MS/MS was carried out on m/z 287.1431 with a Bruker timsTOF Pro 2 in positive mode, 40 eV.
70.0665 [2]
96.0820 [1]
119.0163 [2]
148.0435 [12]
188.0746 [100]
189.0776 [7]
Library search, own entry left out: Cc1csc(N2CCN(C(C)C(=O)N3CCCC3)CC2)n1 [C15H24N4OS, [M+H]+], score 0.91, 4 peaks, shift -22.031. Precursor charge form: [M+H]+. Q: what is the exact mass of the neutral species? 286.1351. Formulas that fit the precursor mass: C21H18O (+0.2 ppm), C10H23FN2O4S (-1.5 ppm), C13H22N2O3S (+2.5 ppm), C8H23ClN6OS (+5.5 ppm), C11H19FN6S (-6.2 ppm); 26 CHNOPSFCl formulas within 10 ppm. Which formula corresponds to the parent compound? C13H22N2O3S. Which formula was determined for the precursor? C13H23N2O3S+. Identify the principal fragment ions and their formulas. 188.0746 C8H14NO2S+; 148.0435 C5H10NO2S+. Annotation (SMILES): C=CCN(CC(=O)N1CCCC1)C1CCS(=O)(=O)C1. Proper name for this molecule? 3-{[2-oxo-2-(pyrrolidin-1-yl)ethyl](prop-2-en-1-yl)amino}-1lambda6-thiolane-1,1-dione.
